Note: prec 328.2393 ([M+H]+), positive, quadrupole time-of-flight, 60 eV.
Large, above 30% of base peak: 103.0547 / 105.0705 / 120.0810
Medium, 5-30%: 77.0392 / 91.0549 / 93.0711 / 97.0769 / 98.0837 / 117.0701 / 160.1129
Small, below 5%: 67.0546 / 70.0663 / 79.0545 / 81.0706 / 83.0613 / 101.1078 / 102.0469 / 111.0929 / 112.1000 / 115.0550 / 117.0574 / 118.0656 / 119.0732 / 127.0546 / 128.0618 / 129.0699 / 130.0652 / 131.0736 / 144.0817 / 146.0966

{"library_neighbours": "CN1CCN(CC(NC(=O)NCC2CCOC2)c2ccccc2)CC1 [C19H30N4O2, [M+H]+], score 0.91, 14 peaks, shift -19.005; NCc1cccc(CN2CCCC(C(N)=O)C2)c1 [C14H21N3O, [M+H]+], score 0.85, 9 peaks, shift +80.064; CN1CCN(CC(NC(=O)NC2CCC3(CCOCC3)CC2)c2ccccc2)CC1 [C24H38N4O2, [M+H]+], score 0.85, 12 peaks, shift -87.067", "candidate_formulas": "C12H31ClFN7 (+2.1 ppm), C10H30FN9S (-2.7 ppm), C20H29N3O (+2.9 ppm); 11 CHNOPSFCl formulas within 10 ppm", "formula": "C20H29N3O", "diagnostic_ions": "91.0549 = benzyl/tropylium, 77.0392 = phenyl", "smiles": "c1(C(CN2CCN(C)CC2)NC(=O)CC2C=CCC2)ccccc1"}
